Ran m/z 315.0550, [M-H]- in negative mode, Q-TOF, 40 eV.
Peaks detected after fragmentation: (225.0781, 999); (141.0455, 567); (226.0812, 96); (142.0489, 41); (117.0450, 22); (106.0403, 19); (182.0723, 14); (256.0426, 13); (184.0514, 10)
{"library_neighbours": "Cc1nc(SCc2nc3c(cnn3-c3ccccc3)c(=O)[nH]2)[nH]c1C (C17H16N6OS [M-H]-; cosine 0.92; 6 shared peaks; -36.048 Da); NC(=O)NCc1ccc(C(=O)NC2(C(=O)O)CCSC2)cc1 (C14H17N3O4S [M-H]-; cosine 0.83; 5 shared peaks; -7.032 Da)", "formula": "C14H12N4O3S", "groups": "carboxylic acid; thioether; benzene ring; pyrazole; pyrimidine", "smiles": "O=C(O)CSCc1nc2c(cnn2-c2ccccc2)c(=O)[nH]1", "name": "2-[({4-oxo-1-phenyl-1H,4H,5H-pyrazolo[3,4-d]pyrimidin-6-yl}methyl)sulfanyl]acetic acid"}
